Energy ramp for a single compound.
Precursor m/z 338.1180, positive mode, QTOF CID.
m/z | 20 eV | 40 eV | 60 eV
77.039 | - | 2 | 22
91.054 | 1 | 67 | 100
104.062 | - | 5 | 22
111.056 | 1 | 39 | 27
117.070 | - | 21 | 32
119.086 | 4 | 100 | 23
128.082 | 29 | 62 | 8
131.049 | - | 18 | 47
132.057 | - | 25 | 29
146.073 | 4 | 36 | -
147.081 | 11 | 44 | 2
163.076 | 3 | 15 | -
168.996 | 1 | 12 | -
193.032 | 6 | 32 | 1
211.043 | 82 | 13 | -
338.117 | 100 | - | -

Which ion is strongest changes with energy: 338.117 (C15H20N3O4S+) at the low end, 91.054 (C7H7+) at the high end.
Question: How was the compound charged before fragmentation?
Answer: [M+H]+
Question: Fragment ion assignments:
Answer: 211.043 C10H11O3S+; 193.032 C10H9O2S+; 168.996 C7H5O3S+; 147.081 C10H11O+; 131.049 C9H7O+; 128.082 C5H10N3O+; 119.086 C9H11+; 117.070 C9H9+
Question: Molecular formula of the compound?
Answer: C15H19N3O4S
Question: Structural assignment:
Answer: CCCc1nnc(NS(=O)(=O)c2cccc3c2OC(C)(C)C3)o1
